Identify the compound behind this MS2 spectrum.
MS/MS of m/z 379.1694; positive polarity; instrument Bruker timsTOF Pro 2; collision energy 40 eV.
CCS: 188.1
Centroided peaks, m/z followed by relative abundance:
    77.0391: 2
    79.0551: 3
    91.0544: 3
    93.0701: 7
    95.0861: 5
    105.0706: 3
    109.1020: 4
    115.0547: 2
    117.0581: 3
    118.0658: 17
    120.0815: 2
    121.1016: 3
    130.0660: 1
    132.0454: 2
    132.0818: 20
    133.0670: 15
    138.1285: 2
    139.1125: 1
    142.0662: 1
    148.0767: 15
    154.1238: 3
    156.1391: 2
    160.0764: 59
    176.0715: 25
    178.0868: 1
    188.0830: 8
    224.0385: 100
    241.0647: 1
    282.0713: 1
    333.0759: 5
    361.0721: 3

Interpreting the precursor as [M+H]+ gives M = 379.1694 - 1.0073, i.e. 378.1621 Da.
Candidates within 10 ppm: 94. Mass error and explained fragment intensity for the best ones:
C12H26N8O2S2 +0.3 ppm, 66%
C19H26N2O4S +2.1 ppm, 97%
C11H22N8O7 +2.6 ppm, 66%
C17H28F2N2OS2 +2.7 ppm, 74%
Selected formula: C19H26N2O4S (error +2.1 ppm, RDBE 8).
Interpreting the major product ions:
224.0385 C10H10NO3S+, loss of C9H17NO
160.0764 C10H10NO+, loss of C9H17NO3S
148.0767 C9H10NO+, loss of C10H17NO3S
132.0818 C9H10N+, loss of C10H17NO4S
118.0658 C8H8N+, loss of C11H19NO4S
95.0861 C7H11+, loss of C12H16N2O4S
93.0701 C7H9+, loss of C12H18N2O4S
Observed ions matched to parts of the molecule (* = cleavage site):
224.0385 *S(=O)(=O)c1ccc2c(c1)CCCC(=O)N2
160.0764 *c1ccc2c(c1)CCCC(=O)N2
Output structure O=C1CCCc2cc(S(=O)(=O)N3CCCC3C3CCOCC3)ccc2N1, formula C19H26N2O4S.
